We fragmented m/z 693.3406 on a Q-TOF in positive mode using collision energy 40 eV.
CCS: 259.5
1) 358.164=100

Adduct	[2M+Na]+
Formula	C19H21N5O
Fragments	358.164 C19H21N5NaO+
Rdbe	12
